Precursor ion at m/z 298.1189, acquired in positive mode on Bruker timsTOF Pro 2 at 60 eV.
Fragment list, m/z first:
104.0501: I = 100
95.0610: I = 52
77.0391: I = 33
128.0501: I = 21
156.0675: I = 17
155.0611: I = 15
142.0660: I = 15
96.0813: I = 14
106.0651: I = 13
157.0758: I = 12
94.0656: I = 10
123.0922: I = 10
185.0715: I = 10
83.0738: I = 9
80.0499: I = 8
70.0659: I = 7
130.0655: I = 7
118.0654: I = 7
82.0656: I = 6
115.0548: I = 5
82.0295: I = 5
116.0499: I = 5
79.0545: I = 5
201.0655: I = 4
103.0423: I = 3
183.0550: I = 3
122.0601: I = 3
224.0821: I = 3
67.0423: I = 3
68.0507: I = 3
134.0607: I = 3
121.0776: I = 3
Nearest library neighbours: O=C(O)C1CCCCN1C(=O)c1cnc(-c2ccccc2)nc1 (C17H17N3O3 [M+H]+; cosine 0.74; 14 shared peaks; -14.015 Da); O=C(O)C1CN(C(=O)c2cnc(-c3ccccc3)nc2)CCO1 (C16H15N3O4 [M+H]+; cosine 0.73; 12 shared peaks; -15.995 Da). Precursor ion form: [M+H]+. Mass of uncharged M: 297.1113. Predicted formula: C16H15N3O3. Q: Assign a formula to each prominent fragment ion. 185.0715 C11H9N2O+; 157.0758 C10H9N2+; 155.0611 C10H7N2+; 83.0738 C5H9N+; 77.0391 C6H5+. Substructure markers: 77.0391 = phenyl; 70.0659 = pyrrolinium (proline/pyrrolidine immonium). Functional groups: carboxylic acid; amide; benzene ring; pyrrolidine; pyrimidine. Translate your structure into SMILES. O=C(O)C1CCCN1C(=O)c1cnc(-c2ccccc2)nc1.
